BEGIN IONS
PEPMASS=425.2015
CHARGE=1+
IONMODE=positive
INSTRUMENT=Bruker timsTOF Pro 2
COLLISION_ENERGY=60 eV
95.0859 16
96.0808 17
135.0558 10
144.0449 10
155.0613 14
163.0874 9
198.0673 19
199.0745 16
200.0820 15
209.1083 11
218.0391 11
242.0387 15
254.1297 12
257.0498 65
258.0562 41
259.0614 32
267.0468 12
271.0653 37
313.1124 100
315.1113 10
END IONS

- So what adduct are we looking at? [M+H]+
- So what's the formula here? C23H28N4O2S
- Substructures: thioether, benzene ring, pyrazole, pyrimidine
- Putative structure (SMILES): C1COCCC1C(C)Sc1nc2nn(-c3ccccc3)c(=O)c-2c2n1CCCCC2
- Name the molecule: 8-{[1-(oxan-4-yl)ethyl]sulfanyl}-4-phenyl-4,5,7,9-tetraazatricyclo[7.5.0.0,2,6]tetradeca-1,5,7-trien-3-one
